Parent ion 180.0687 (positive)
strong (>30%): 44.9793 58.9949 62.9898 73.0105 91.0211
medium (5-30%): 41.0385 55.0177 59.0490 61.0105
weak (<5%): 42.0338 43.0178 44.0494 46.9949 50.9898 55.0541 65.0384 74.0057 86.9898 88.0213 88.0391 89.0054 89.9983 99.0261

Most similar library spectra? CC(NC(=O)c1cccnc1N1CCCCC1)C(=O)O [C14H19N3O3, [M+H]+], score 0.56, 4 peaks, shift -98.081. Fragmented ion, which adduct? [M+H]+. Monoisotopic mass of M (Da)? 179.0616. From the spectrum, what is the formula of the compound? C6H13NO3S. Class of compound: Carboxylic acids and derivatives / Amino acids, peptides, and analogues. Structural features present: carboxylic acid; alcohol; primary amine; thioether. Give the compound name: Fudosteine. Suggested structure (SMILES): NC(CSCCCO)C(=O)O. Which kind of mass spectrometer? Orbitrap ID-X. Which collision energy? 60% (normalized).
